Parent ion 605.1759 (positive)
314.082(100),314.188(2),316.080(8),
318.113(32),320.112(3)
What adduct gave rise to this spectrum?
[2M+Na]+
Q: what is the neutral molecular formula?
C15H17NO3S
Instrument:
Bruker timsTOF Pro 2
Which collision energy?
stepped 20/40/60 eV
CCS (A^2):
244.7
